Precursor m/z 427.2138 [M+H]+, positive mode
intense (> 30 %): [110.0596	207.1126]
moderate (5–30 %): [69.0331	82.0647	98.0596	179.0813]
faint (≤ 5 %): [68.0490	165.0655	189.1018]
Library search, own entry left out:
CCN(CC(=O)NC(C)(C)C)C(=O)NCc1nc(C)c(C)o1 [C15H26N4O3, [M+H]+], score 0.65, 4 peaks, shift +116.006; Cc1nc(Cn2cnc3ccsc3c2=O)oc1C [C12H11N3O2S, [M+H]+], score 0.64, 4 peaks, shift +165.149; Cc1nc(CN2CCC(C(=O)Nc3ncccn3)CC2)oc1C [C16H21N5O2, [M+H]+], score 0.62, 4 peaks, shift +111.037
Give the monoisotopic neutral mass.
426.2067
Which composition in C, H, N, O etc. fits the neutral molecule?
C23H27FN4O3
Fragment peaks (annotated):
207.1126 C11H15N2O2+; 82.0647 C5H8N+; 69.0331 C4H5O+
Deduced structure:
Cc1nc2n(c(=O)c1CCN1CCC(c3noc4cc(F)ccc34)CC1)CCCC2O
What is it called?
Paliperidone
MS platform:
Orbitrap ID-X
CE:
60% (normalized)
